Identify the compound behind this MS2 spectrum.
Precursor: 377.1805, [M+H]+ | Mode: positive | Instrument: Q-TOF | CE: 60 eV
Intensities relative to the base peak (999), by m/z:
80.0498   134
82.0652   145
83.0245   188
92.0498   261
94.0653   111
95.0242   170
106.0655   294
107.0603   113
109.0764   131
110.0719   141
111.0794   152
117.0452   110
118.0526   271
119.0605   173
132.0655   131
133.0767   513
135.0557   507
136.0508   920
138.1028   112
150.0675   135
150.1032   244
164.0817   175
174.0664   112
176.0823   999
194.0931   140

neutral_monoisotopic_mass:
376.1722
The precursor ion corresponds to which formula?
C16H24F3N4O3+
Exercise: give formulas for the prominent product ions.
176.0823 C9H10N3O+; 136.0508 C6H6N3O+; 135.0557 C7H7N2O+
Propose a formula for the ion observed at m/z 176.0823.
C9H10N3O+
Which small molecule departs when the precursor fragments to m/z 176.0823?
C7H14F3NO2
Predicted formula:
C16H23F3N4O3
Ring/double-bond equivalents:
6
What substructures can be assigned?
urea, pyrazole, trifluoromethyl
2D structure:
Cn1nc(C2CCCO2)cc1NC(=O)NC(CC1CCCO1)C(F)(F)F
Putative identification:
3-[1-methyl-3-(oxolan-2-yl)-1H-pyrazol-5-yl]-1-[1,1,1-trifluoro-3-(oxolan-2-yl)propan-2-yl]urea
